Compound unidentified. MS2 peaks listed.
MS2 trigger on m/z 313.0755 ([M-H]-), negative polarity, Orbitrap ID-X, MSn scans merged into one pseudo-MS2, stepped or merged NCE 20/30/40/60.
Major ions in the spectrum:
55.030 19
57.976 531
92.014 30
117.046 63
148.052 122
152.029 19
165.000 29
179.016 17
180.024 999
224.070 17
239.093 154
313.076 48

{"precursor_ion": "C15H13N4O2S-", "formula": "C15H14N4O2S", "smiles": "Cn1c(SCC(=O)Nc2ccccc2)nnc1-c1ccco1"}
